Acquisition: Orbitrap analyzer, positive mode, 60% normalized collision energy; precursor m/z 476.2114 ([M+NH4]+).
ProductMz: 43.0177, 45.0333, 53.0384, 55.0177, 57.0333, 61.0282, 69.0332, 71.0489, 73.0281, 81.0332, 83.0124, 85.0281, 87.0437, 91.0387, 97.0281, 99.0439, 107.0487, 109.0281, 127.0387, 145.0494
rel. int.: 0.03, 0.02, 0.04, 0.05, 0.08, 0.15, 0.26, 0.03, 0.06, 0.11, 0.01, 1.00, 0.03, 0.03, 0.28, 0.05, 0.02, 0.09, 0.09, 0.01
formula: C21H30O11
smiles: O1C(CO)C(O)C(O)C(O)C1OCC1OC(Oc2ccc(CC=C)cc2)C(O)C(O)C1O
name: 2-(hydroxymethyl)-6-[[3,4,5-trihydroxy-6-(4-prop-2-enylphenoxy)oxan-2-yl]methoxy]oxane-3,4,5-triol
